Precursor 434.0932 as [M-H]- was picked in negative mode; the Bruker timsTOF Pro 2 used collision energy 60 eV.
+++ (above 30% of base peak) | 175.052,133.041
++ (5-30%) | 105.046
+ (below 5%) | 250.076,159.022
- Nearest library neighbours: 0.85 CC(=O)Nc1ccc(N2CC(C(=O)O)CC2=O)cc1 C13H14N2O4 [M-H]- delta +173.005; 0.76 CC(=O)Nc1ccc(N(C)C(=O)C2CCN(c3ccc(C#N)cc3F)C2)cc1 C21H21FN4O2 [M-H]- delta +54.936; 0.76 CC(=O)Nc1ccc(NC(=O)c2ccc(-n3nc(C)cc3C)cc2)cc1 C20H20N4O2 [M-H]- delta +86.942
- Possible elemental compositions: C11H21F4NO12 (+1.1 ppm), C16H12F3N9O3 (-2.4 ppm), C16H18ClN9O2S (+2.8 ppm), C20H22ClN3O4S (-3.4 ppm), C17H18F4N3O4P (+7.7 ppm); 264 CHNOPSFCl formulas within 10 ppm
- Top-ranked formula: C20H22ClN3O4S
- Known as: 2-chloro-N-(4-acetamidophenyl)-5-(piperidine-1-sulfonyl)benzamide
- SMILES: CC(=O)Nc1ccc(NC(=O)c2cc(S(=O)(=O)N3CCCCC3)ccc2Cl)cc1
